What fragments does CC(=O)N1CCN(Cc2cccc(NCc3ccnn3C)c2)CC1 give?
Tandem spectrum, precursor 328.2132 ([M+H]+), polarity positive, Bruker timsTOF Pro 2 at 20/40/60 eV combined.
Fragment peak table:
strong (>30%): 95.061 [C5H7N2+] 118.066 [C8H8N+] 200.119 [C12H14N3+] 328.215 [C18H26N5O+]
medium (5-30%): 91.055 [C7H7+] 106.066 [C7H8N+] 159.093 [C10H11N2+] 232.145 [C13H18N3O+]
Ion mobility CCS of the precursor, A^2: 169.6
